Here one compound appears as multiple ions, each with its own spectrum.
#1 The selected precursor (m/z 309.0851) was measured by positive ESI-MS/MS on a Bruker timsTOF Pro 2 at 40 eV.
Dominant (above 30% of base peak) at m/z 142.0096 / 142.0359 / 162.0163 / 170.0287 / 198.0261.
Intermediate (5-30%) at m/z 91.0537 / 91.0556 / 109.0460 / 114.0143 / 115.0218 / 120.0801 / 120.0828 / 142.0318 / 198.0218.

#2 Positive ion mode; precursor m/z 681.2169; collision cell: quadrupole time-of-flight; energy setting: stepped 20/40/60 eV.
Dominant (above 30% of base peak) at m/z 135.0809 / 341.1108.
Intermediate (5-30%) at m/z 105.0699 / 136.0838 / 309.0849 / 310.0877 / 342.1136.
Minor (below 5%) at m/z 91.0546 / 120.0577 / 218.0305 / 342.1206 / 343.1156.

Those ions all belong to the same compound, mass 340.1040 from 309.0851 as [M+H-CH3OH]+, 340.1048 from 681.2169 as [2M+H]+.
Q: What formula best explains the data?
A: C16H15F3N2O3
Q: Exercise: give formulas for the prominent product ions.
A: from the [2M+H]+ precursor, 341.1108 C16H16F3N2O3+, 309.0849 C15H12F3N2O2+, 135.0809 C9H11O+, 105.0699 C8H9+, 91.0546 C7H7+
Q: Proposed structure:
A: COCc1ccc(CNC(=O)c2ccc(C(F)(F)F)c(=O)[nH]2)cc1
